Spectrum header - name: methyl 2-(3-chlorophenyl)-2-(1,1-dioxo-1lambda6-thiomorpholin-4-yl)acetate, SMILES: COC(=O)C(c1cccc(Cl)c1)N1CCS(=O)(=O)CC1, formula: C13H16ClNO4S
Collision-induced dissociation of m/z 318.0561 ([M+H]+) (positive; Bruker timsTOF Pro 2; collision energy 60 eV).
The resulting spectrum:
Big peaks (>30%): 91.0544 / 138.9953 / 155.0266. Mid-size peaks (5-30%): 65.0389 / 111.0000 / 112.0074 / 125.0156 / 133.0292. Small peaks (<5%): 77.0390 / 89.0386 / 103.0544 / 105.0345 / 130.0660.
CCS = 171.6
